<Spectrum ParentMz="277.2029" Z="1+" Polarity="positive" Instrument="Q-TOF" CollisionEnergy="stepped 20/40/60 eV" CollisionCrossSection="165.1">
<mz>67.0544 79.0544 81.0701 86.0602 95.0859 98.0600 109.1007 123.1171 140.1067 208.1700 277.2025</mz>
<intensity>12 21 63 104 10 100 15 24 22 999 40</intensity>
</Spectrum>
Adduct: [M+H]+
Formula: C15H24N4O
Fragments: 208.1700 C13H22NO+, 98.0600 C5H8NO+, 86.0602 C4H8NO+, 81.0701 C6H9+
Smiles: CC1(C)CN(C(=O)CCCn2cncn2)C2CCCC21
Name: rac-1-[(3aR,6aR)-3,3-dimethyl-octahydrocyclopenta[b]pyrrol-1-yl]-4-(1H-1,2,4-triazol-1-yl)butan-1-one
